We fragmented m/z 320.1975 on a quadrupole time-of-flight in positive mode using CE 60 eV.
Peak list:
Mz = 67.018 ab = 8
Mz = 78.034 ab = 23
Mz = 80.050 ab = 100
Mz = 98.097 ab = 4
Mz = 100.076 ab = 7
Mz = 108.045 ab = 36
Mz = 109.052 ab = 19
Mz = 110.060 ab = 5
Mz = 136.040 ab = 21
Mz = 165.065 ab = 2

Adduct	[M+H]+
Formula	C17H25N3O3
Smiles	Cn1ccc(C(=O)N2CCC(CN3CCOCC3)CC2)cc1=O
